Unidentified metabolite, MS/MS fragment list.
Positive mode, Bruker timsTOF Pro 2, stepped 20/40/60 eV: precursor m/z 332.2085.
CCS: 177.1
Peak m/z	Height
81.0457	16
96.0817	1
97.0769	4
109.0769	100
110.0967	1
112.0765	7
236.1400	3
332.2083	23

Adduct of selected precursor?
[M+H]+
Exact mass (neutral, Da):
331.2008
Elemental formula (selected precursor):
C17H26N5O2+
Formula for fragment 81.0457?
C4H5N2+
Suggest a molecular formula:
C17H25N5O2
Unsaturation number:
8
Resolved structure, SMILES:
CCn1cncc1CN1CCCC(O)(Cc2nc(C3CC3)no2)C1
Compound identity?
3-[(3-cyclopropyl-1,2,4-oxadiazol-5-yl)methyl]-1-[(1-ethyl-1H-imidazol-5-yl)methyl]piperidin-3-ol
